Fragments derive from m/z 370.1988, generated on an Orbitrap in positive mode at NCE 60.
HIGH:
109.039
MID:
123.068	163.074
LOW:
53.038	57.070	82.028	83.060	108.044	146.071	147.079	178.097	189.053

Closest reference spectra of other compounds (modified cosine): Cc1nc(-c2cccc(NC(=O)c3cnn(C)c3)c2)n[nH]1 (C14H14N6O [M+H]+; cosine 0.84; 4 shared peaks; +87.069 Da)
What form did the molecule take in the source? [M+H]+
Molecular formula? C18H23N7O2
Deduce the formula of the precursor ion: C18H24N7O2+
Structural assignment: COc1ccc(NC(=O)c2cnn(C(C)(C)C)c2C)cc1-n1nnnc1C
